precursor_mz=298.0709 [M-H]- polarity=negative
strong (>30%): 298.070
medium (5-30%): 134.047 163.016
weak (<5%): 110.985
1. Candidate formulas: C11H13F4NO4 (+0.4 ppm), C10H14N5O4P (-0.5 ppm), C14H15F2NO2S (-3.3 ppm), C12H14F5NS (+4.9 ppm); 24 CHNOPSFCl formulas within 5 ppm
2. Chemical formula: C10H14N5O4P
3. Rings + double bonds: 7
4. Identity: Besifovir
5. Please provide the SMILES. Nc1ncc2ncn(CC3(OCP(=O)(O)O)CC3)c2n1
6. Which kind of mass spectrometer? Orbitrap ID-X
7. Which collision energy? 20% (normalized)
